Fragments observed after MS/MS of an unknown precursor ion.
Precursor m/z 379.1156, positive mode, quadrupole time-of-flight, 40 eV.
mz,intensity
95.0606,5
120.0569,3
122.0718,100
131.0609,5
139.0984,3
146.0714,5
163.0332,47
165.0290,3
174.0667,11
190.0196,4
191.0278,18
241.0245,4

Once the [M+H]+ adduct is accounted for, M = 379.1156 - 1.0073 = 378.1083 Da.
Elemental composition C16H16F2N6OS (+2.3 ppm, RDBE 11), picked from 146 formulas within 10 ppm.
The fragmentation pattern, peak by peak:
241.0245 C10H7F2N2OS+, loss of C6H10N4
191.0278 C9H7N2OS+, loss of C7H10F2N4
174.0667 C9H8N3O+, loss of C7H9F2N3S
146.0714 C8H8N3+, loss of C8H9F2N3OS
131.0609 C8H7N2+, loss of C8H10F2N4OS
122.0718 C6H8N3+, loss of C10H9F2N3OS
All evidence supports C16H16F2N6OS with the connectivity O=C(Cn1c(SC(F)F)nc2ccccc21)NCCNc1cnccn1.
